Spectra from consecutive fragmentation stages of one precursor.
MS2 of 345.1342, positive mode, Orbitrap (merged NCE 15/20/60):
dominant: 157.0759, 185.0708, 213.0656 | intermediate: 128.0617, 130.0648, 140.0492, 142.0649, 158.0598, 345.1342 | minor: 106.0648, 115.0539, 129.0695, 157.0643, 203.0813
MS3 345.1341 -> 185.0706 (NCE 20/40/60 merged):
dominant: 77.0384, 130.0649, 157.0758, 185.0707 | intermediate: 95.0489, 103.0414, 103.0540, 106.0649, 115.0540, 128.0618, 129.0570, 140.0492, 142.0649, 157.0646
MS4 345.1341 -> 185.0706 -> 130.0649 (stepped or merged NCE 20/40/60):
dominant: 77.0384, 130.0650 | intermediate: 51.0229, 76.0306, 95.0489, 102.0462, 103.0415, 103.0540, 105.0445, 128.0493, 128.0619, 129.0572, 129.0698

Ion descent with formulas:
C20H17N4O2+ -(C9H8N2O)-> C11H9N2O+ -(C2HNO)-> C9H8N+
{"adduct": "[M+H]+", "formula": "C20H16N4O2", "smiles": "Cc1cccc(-c2noc(Cn3nc(-c4ccccc4)ccc3=O)n2)c1"}
